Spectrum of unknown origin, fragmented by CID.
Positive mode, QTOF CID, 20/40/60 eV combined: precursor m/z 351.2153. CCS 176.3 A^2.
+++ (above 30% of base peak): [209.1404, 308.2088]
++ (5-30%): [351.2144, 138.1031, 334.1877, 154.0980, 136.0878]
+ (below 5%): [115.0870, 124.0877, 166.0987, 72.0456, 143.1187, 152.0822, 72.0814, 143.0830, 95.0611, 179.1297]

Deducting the [M+H]+ adduct from the precursor gives 351.2153 - 1.0073 = 350.2080 Da.
Filtering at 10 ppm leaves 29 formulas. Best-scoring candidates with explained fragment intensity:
C16H26N6O3 +4.0 ppm, 100%
C16H34N2O2S2 +5.3 ppm, 94%
C11H24F2N10O -6.4 ppm, 99%
C10H27N10O2P +6.9 ppm, 100%
C15H30N2O7 +7.8 ppm, 94%
Parsimony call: C16H26N6O3 (+4.0 ppm, RDBE 7) beats C10H27N10O2P, which covers the fragments equally but needs more heteroatom kinds.
Product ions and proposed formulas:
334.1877 C16H24N5O3+, loss of ammonia (H3N)
308.2088 C15H26N5O2+, loss of isocyanic acid (CHNO)
209.1404 C10H17N4O+, loss of C6H10N2O2
154.0980 C7H12N3O+, loss of C9H15N3O2
138.1031 C7H12N3+, loss of C9H15N3O3
136.0878 C7H10N3+, loss of C9H17N3O3
115.0870 C5H11N2O+, loss of C11H16N4O2
It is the C16H26N6O3 compound drawn as CCCC(NC(N)=O)C(=O)N1CCOC(c2ccnc(N(C)C)n2)C1.
Because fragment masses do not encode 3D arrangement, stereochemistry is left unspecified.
